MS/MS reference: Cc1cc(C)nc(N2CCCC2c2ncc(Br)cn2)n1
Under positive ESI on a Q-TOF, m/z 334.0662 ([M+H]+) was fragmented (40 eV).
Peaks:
>30%: 136.0874 [C7H10N3+]	176.1188 [C10H14N3+] | 5-30%: 107.0607 [C6H7N2+]	124.0872 [C6H10N3+]	162.1026 [C9H12N3+]	195.9633 [C7H5BrN2+]	210.9868 [C8H8BrN2+]	265.0083	334.0665 [C14H17BrN5+] | <5%: 109.0768 [C6H9N2+]	132.0688 [C8H8N2+]	158.9556 [C4H4BrN2+]	161.0946 [C9H11N3+]	174.1029 [C10H12N3+]	208.9716 [C8H6BrN2+]	254.1408 [C14H16N5+]	292.0199 [C11H11BrN5+]
Collision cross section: 167.2
